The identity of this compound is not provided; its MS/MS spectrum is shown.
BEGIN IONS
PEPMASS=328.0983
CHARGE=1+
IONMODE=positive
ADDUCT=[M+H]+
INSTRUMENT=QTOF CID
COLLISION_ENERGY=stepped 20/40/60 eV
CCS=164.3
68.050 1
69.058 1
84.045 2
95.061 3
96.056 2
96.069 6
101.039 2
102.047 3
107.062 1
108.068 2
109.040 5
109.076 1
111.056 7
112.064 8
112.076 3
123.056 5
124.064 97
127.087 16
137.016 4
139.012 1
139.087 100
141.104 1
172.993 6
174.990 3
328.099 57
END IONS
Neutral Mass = 327.0905
Precursor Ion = C15H20Cl2N3O+
Fragments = 172.993 C8H7Cl2+, 139.087 C7H11N2O+, 127.087 C6H11N2O+, 112.064 C5H8N2O+, 111.056 C5H7N2O+
Formula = C15H19Cl2N3O
Groups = methoxy, secondary amine, benzene ring, pyrazole, aryl chloride
Smiles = N(Cc1c(C)nn(C)c1OC)C(C)c1ccc(Cl)c(Cl)c1
Name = [1-(3,4-dichlorophenyl)ethyl][(5-methoxy-1,3-dimethyl-1H-pyrazol-4-yl)methyl]amine
